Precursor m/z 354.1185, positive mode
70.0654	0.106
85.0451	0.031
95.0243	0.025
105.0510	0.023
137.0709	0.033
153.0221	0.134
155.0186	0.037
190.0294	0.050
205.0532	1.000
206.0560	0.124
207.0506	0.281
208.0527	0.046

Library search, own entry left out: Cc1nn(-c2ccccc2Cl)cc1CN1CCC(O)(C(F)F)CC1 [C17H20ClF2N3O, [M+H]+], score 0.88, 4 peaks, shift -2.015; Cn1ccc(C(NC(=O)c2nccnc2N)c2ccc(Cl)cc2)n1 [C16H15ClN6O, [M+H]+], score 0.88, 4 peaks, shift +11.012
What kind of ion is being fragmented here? [M+H]+
Exact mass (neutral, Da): 353.1106
Molecular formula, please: C17H18ClF2N3O
Formula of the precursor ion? C17H19ClF2N3O+
Annotated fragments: 205.0532 C11H10ClN2+, 85.0451 C5H6F+, 70.0654 C4H8N+
Marker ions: 70.0654 = pyrrolinium (proline/pyrrolidine immonium)
SMILES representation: O=C(C1CCC(F)(F)C1)N1CCCC1c1nc2cc(Cl)ccc2[nH]1
MS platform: Bruker timsTOF Pro 2
Collision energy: 40 eV
Collision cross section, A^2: 185.1
